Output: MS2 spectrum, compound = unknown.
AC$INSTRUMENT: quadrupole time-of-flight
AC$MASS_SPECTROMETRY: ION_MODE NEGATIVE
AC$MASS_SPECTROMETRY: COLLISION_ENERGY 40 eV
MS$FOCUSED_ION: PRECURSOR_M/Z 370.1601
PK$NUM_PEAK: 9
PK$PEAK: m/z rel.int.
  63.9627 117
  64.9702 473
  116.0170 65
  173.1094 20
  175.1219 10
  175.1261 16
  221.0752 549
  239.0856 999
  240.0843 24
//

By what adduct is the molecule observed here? [M-H]-. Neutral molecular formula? C20H25N3O2S. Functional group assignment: aniline nitrogen; sulfonamide; benzene ring; pyrrolidine. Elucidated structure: O=S(=O)(NCC1CCN(c2ccccc2)C1)N1CCc2ccccc2C1.
